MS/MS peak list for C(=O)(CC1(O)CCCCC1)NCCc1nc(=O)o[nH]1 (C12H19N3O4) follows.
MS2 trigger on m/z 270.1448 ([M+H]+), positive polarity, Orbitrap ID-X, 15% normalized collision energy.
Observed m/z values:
252.1342, 999 <C12H18N3O3+>
130.0610, 468 <C4H8N3O2+>
95.0854, 354 <C7H11+>
123.0803, 216 <C8H11O+>
86.0711, 157 <C3H8N3+>
81.0698, 32 <C6H9+>
